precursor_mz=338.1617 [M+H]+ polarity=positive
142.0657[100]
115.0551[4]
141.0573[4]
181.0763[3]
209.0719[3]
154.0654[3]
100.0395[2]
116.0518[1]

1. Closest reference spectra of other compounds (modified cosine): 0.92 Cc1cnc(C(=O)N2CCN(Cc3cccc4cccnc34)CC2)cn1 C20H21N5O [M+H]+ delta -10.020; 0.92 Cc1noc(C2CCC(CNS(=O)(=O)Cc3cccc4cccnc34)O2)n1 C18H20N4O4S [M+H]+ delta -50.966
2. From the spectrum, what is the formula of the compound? C18H19N5O2
3. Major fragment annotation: 142.0657 C10H8N+, 141.0573 C10H7N+
4. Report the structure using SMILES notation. COC1CCN(C(=O)c2cn(Cc3ccc4ncccc4c3)nn2)C1
5. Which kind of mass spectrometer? Bruker timsTOF Pro 2
6. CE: 40 eV
7. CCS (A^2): 183.4
